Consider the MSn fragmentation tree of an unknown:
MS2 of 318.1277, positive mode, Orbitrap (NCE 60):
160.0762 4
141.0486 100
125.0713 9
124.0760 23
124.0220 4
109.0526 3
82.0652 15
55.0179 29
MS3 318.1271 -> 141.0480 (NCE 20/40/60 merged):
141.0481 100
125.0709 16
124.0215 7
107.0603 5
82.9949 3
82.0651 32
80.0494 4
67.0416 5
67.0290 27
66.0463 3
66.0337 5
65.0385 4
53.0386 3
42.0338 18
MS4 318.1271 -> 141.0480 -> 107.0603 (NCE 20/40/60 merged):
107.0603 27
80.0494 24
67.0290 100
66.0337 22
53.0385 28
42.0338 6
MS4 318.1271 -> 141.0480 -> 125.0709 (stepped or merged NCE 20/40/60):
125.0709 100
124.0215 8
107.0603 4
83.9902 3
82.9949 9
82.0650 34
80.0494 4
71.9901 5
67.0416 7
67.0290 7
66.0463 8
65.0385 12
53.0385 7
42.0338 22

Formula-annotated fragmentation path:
C16H20N3O2S+ -(C10H11NO2)-> C6H9N2S+ -(H2S)-> C6H7N2+
Adduct	[M+H]+
Formula	C16H19N3O2S
Name	3-[(4,6-dimethyl-2-pyrimidinyl)sulfanyl]-N-(2-methoxyphenyl)propanamide
Smiles	COc1ccccc1NC(=O)CCSc1nc(C)cc(C)n1
